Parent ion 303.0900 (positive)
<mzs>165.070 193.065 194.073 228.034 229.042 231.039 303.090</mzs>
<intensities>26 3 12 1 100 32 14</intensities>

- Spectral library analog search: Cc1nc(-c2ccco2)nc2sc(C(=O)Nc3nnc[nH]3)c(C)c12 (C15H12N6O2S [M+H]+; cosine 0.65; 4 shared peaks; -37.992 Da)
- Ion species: [M+H]+
- what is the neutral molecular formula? C16H15ClN2O2
- Proposed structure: CN1C(=O)NC2CC1(C)Oc1c2cc(Cl)c2ccccc12
- Which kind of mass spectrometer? Bruker timsTOF Pro 2
- Collision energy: 20/40/60 eV combined
- CCS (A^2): 168.8
